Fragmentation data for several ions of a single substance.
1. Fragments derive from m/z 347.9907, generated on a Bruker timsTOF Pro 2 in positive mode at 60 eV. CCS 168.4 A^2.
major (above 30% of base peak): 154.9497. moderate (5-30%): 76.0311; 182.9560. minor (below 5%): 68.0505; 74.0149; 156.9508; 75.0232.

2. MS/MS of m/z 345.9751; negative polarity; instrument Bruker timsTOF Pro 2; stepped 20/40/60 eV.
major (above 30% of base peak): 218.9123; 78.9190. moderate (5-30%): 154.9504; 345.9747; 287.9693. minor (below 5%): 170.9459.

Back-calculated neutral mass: 346.9834 from 347.9907 as [M+H]+; 346.9824 from 345.9751 as [M-H]-.
Suggest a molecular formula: C12H14BrNO4S. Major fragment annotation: from the [M+H]+ precursor, 154.9497 C6H4Br+, 76.0311 C6H4+. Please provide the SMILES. O=C(O)CN(CC1CC1)S(=O)(=O)c1ccc(Br)cc1.
